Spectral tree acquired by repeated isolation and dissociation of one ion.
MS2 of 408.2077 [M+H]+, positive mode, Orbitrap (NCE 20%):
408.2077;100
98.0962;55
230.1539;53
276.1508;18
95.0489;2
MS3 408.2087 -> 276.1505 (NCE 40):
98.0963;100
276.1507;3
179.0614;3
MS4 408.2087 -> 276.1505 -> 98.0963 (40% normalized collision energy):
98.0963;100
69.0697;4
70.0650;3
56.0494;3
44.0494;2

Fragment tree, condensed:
C24H27FN3O2+ -(C9H8O)-> C15H19FN3O+ -(C9H7FN2O)-> C6H12N+
Formula	C24H26FN3O2
Smiles	Fc1ccc2c(=O)n(CC3CCN(C(=O)Cc4cccc(C)c4)CC3)c(C)nc2c1
